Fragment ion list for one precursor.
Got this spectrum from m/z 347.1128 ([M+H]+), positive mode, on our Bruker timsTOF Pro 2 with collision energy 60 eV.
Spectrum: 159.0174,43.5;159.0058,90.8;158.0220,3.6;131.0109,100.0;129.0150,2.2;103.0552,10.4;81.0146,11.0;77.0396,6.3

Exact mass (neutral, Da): 346.1041. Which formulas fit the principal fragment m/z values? 159.0058 C7H2F3O+; 158.0220 C7H3F3N+; 131.0109 C6H2F3+. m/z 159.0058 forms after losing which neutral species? C10H12N4. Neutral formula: C17H13F3N4O. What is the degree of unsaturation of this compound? 12. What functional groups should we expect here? amide; benzene ring; aryl fluoride. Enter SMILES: O=C(NC(Cn1cncn1)c1ccccc1)c1cc(F)c(F)c(F)c1. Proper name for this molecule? 3,4,5-trifluoro-N-[1-phenyl-2-(1H-1,2,4-triazol-1-yl)ethyl]benzamide.
